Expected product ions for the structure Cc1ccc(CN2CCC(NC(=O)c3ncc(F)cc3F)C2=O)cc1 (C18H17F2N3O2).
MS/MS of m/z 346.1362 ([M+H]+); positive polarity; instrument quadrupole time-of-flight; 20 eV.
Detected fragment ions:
# Large [> 30 %]
105.070 [C8H9+] / 346.137 [C18H18F2N3O2+]
# Medium [5–30 %]
188.107 [C12H14NO+] / 328.127 [C18H16F2N3O+]
# Small [≤ 5 %]
226.080 [C10H10F2N3O+] / 242.074 [C10H10F2N3O2+] / 254.074 [C11H10F2N3O2+] / 300.132 [C17H16F2N3+]
Collision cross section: 181.7
